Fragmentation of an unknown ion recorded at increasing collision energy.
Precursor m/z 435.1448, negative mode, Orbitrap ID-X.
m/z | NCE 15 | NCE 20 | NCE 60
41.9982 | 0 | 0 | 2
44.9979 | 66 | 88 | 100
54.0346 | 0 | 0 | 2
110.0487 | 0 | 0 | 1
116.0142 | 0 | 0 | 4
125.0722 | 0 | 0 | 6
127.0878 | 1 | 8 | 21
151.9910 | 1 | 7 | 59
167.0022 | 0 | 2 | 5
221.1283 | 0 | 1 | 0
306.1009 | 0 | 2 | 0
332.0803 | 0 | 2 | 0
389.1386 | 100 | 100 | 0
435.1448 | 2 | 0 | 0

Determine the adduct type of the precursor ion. [M+HCOO]-
Major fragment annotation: 389.1386 C19H22ClN4O3-, 151.9910 C7H3ClNO-, 127.0878 C6H11N2O-
Candidate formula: C19H23ClN4O3
Output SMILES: CN(CC(=O)NC1CC1)C(=O)C1CCN(c2noc3ccc(Cl)cc23)CC1
